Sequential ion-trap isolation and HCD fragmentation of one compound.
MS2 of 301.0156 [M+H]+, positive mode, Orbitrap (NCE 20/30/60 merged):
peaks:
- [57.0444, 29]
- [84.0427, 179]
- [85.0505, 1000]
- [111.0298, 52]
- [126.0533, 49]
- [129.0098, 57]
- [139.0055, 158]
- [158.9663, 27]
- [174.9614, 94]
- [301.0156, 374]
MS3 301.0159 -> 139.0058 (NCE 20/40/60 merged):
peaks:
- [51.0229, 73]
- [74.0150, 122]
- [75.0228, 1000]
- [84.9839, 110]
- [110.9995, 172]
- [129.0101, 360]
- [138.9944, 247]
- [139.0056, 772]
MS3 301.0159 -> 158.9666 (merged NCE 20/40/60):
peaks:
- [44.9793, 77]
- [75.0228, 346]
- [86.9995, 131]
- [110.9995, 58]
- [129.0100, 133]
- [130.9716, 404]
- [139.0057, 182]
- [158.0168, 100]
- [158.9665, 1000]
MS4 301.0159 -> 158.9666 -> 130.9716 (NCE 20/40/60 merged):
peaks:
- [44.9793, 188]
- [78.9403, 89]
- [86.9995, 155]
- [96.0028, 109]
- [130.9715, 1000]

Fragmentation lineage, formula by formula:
C10H10ClN4O3S+ -(C4H6N4O2)-> C6H4ClOS+ -(CO)-> C5H4ClS+
FORMULA: C10H9ClN4O3S
SMILES: O=C(CS(=O)(=O)c1ccc(Cl)cc1)Nc1ncn[nH]1
NAME: 2-[(4-chlorophenyl)sulfonyl]-N-(1H-1,2,4-triazol-3-yl)acetamide
